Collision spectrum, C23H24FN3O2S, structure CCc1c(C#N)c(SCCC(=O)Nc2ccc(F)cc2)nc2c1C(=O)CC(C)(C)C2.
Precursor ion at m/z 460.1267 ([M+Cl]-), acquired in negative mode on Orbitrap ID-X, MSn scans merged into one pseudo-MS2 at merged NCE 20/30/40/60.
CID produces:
strong (>30%): 243.060 259.091
medium (5-30%): 57.976 217.080 244.067
weak (<5%): 177.049 227.028 229.044
